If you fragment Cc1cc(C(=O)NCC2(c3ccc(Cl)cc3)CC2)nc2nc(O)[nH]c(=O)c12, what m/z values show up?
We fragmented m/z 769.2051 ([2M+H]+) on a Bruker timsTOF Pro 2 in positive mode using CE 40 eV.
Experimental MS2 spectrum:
385.107 (999) 204.040 (391) 182.073 (318) 221.067 (277) 176.108 (49)
